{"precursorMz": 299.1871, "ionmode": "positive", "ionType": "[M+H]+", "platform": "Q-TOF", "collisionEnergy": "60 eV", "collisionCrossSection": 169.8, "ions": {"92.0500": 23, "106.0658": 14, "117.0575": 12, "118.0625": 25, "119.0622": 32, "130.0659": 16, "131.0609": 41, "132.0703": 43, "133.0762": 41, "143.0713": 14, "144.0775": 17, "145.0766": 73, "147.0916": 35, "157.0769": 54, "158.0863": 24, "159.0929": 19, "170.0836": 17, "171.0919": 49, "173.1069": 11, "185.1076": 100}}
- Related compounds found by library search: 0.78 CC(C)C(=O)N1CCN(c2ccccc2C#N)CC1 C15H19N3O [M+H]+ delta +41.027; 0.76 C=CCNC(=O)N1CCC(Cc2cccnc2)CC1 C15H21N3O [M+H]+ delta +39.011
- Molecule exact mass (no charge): 298.1794
- Candidate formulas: C17H22N4O (+1.6 ppm), C14H23FN4O2 (-2.3 ppm), C16H27ClN2O (-4.6 ppm), C12H22F4N4 (+5.9 ppm), C10H27N4O4P (+9.5 ppm); 18 CHNOPSFCl formulas within 10 ppm
- What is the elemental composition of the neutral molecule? C17H22N4O
- Main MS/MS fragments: 185.1076 C12H13N2+, 171.0919 C11H11N2+, 157.0769 C10H9N2+, 145.0766 C9H9N2+, 132.0703 C8H8N2+
- Index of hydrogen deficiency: 9
- Does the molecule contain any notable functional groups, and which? aniline nitrogen, benzene ring
- Give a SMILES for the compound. CCc1nnc(CN2CCN(CC3CC3)c3ccccc32)o1
